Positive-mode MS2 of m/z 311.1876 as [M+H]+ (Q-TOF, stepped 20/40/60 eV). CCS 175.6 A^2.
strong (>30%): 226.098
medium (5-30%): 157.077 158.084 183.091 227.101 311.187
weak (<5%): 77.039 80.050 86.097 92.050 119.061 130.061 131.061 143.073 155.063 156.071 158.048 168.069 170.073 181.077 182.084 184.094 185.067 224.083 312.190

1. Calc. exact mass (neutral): 310.1794
2. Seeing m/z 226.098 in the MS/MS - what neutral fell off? C5H11N
3. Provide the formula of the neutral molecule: C18H22N4O
4. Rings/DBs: 10
5. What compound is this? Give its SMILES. CCN(C(=O)Nc1c2c(nn1-c1ccccc1)CCC2)C1CC1
